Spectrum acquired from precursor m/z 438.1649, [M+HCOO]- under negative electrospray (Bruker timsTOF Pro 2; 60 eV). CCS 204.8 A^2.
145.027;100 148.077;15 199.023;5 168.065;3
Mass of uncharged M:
393.1664
Which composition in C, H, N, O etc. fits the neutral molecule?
C20H22F3N3O2
To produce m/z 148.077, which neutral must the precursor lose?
C12H13F3N2O3
Annotation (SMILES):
CC(NC(=O)NCc1ccc(C(=O)N(C)C)cc1)c1ccc(C(F)(F)F)cc1
